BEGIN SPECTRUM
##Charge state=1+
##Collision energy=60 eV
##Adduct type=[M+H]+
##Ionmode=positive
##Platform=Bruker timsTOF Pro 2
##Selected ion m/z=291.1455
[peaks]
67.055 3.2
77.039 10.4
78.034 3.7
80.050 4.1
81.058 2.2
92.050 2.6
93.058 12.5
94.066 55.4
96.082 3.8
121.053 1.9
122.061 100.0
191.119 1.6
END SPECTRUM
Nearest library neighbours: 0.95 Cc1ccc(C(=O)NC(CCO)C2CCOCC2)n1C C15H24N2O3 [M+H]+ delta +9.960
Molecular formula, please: C14H18N4O3
Precursor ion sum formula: C14H19N4O3+
Enter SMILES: Cc1cc(C)c(C(=O)NC2COCC2Oc2cn[nH]c2)[nH]1
